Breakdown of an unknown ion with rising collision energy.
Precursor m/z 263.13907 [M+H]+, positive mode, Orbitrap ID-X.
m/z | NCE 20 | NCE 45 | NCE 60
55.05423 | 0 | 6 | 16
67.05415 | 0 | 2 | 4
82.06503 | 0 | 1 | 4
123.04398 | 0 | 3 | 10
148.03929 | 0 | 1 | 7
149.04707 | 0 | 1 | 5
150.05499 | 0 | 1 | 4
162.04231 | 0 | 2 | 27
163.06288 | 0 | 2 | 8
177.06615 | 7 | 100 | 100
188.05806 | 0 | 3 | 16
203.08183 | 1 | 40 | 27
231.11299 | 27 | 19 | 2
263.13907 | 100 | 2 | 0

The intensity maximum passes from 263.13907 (C14H19N2O3+) at low energy to 177.06615 (C9H9N2O2+) at high energy.
FRAGMENTS: 231.11299 C13H15N2O2+, 203.08183 C11H11N2O2+, 188.05806 C10H8N2O2+, 177.06615 C9H9N2O2+, 162.04231 C8H6N2O2+, 55.05423 C4H7+
FORMULA: C14H18N2O3
SMILES: COc1ccc2oc(N3CCC(OC)CC3)nc2c1
